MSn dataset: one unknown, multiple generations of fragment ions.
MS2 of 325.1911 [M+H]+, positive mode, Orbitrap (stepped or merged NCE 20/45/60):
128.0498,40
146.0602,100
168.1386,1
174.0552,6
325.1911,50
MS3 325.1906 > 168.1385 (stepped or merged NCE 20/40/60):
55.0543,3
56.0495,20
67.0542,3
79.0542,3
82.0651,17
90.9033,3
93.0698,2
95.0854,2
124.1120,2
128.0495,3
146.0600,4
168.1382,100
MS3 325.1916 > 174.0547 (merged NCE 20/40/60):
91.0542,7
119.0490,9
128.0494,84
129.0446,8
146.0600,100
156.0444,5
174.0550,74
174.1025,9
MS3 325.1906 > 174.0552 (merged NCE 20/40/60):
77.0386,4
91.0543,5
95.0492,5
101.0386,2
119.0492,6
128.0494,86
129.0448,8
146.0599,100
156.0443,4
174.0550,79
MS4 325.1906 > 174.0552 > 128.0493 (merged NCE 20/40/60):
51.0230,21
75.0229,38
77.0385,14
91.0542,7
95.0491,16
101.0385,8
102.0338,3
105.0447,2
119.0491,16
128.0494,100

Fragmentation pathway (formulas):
C20H25N2O2+ -(C10H7NO)-> C10H18NO+
Q: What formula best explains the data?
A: C20H24N2O2
Q: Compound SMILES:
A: O=C(c1nccc2ccccc12)N1CCC(C2CCOCC2)CC1
